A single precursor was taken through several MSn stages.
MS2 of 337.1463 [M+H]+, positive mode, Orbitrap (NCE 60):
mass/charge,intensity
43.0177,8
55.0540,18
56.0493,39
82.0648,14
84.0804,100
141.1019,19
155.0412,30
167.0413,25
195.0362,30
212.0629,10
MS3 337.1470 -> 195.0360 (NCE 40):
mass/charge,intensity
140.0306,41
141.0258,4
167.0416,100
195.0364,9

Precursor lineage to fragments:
C16H19F2N4O2+ -(C7H14N2O)-> C9H5F2N2O+
Based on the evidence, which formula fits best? C16H18F2N4O2
Deduced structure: CC(=O)N1CCC(NC(=O)Cn2cnc3cc(F)c(F)cc32)CC1
